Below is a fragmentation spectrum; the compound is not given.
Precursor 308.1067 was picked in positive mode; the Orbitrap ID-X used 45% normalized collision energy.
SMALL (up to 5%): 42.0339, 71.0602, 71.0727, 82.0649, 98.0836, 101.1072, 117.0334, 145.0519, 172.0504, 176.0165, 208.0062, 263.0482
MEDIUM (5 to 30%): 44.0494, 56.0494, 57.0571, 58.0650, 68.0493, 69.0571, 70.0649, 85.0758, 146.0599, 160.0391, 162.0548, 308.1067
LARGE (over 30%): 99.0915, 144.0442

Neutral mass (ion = [M+H]+): 308.1067 - 1.0073 = 307.0994 Da.
Accurate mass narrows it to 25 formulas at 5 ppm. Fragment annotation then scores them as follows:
C12H11F2N7O +0.4 ppm, 91%
C14H17N3O3S +1.2 ppm, 100%
C14H15ClFN5 -1.9 ppm, 87%
C9H12F3N7O2 -3.4 ppm, 84%
C8H18N7O2PS +4.5 ppm, 98%
Of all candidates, C14H17N3O3S explains the product ions best (+1.2 ppm, RDBE 8).
Proposed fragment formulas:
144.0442 C9H6NO+, loss of C5H12N2O2S
99.0915 C5H11N2+, loss of C9H7NO3S
70.0649 C4H8N+, loss of C10H10N2O3S
68.0493 C4H6N+, loss of C10H12N2O3S
44.0494 C2H6N+, loss of C12H12N2O3S
Possible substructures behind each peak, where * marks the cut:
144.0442 *c1cccc2c(=O)[nH]ccc12
99.0915 *N1CCCNCC1
Identified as Hydroxyfasudil (C14H17N3O3S); SMILES: O=c1[nH]ccc2c(S(=O)(=O)N3CCCNCC3)cccc12
